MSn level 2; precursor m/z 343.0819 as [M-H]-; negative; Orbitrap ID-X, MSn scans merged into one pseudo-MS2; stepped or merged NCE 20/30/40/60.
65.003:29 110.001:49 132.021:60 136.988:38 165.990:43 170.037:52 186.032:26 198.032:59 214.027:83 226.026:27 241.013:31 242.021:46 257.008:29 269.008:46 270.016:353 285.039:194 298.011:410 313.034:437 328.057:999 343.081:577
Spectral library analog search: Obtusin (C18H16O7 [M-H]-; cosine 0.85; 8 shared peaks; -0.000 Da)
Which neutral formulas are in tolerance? C16H18F2O4S (-0.6 ppm), C18H16O7 (-1.2 ppm), C14H12F4N4O2 (-1.3 ppm), C15H16F3N2O2P (-2.8 ppm); 50 CHNOPSFCl formulas within 5 ppm
Molecular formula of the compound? C18H16O7
Exercise: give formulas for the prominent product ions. 328.057 C17H12O7-, 313.034 C16H9O7-, 285.039 C15H9O6-
Q: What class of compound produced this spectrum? Flavonoids / O-methylated flavonoids
Functional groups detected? phenol, methoxy, benzene ring
Best-matching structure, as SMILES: Oc1cc(-c2cc(=O)c3c(O)c(OC)c(OC)cc3o2)ccc1OC
Name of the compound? Eupatorin
Where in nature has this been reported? Salvia plebeia, Orthosiphon grandiflorus and others
